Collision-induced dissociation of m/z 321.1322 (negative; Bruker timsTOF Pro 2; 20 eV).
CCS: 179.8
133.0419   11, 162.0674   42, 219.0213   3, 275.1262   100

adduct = [M+HCOO]-
candidate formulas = C12H16N6O2 (+1.9 ppm), C7H16F4N6O (+6.6 ppm), C11H20N2O6 (+6.7 ppm), C16H20O4 (-7.8 ppm), C12H18F6 (+9.9 ppm); 20 CHNOPSFCl formulas within 10 ppm
formula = C12H16N6O2
fragments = 275.1262 C12H15N6O2-; 162.0674 C8H8N3O-; 133.0419 C7H5N2O-
smiles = CN(C)c1noc(CNC(=O)NCc2ccncc2)n1
name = 3-{[3-(dimethylamino)-1,2,4-oxadiazol-5-yl]methyl}-1-[(pyridin-4-yl)methyl]urea
